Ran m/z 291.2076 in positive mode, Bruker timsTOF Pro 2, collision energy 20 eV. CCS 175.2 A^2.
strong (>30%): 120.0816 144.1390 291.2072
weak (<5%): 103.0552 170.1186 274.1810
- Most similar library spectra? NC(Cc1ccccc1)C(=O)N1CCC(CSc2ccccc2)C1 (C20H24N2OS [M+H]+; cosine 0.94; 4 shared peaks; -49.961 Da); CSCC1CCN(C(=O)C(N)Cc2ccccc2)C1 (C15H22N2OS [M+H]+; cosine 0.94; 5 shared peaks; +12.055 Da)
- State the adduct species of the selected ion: [M+H]+
- Which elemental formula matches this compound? C17H26N2O2
- Diagnostic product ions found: 120.0816 = phenylalanine immonium
- Structure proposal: CC(C)COC1CCN(C(=O)C(N)Cc2ccccc2)C1
